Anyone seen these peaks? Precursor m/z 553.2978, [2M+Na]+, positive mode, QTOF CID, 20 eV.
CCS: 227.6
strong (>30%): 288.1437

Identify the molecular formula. C12H19N5O2
Annotate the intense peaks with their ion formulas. 288.1437 C12H19N5NaO2+
